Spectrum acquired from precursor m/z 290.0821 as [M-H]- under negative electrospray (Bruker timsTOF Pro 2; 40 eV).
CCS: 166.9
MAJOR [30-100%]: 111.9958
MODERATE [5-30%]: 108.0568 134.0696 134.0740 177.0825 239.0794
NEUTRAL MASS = 291.0887
PRECURSOR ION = C13H13ClN5O-
FORMULA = C13H14ClN5O
SMILES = CC(NC(=O)c1ccncc1Cl)c1nnc2n1CCC2
